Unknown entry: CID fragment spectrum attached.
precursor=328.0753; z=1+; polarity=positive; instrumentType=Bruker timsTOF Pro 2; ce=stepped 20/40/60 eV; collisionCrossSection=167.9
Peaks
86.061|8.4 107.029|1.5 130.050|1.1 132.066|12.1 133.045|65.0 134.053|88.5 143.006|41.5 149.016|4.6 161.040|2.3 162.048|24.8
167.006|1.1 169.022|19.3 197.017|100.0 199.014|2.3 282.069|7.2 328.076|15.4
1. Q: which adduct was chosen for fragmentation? [M+H]+
2. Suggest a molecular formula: C15H15ClFNO4
3. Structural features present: carboxylic acid; amide; benzene ring; morpholine; aryl fluoride; aryl chloride
4. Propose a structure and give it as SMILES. C1(c2c(F)cccc2Cl)CC1C(=O)N1CCOC(C(=O)O)C1
